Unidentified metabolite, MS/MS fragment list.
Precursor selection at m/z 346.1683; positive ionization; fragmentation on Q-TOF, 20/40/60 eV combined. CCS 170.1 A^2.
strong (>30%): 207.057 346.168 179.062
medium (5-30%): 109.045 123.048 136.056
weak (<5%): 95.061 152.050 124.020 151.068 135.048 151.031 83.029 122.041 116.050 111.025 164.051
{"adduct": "[M+H]+", "fragments": "207.057 C10H8FN2O2+; 179.062 C9H8FN2O+; 109.045 C7H6F+", "formula": "C17H20FN5O2", "smiles": "C(CCNC(=O)c1cc(N2CCNC2=O)ccc1F)c1cnn(C)c1"}
